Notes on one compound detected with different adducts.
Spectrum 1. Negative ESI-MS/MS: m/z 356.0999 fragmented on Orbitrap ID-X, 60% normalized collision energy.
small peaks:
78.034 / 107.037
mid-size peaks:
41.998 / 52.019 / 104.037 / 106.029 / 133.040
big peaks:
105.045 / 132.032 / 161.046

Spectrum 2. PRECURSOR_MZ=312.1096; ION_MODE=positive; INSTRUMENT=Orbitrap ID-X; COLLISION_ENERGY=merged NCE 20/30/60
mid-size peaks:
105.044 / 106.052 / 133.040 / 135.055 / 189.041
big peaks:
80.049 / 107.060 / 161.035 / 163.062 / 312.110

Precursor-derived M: 311.1017 from 356.0999 as [M+HCOO]-, 311.1023 from 312.1096 as [M+H]+.
formula: C15H13N5O3
fragments: from the [M+H]+ precursor, 189.041 C8H5N4O2+; 163.062 C7H7N4O+; 135.055 C7H7N2O+; 107.060 C6H7N2+; 80.049 C5H6N+
smiles: O=c1nn[nH]c2ccc(NC(=O)Nc3ccc(OC)cc3)cc12
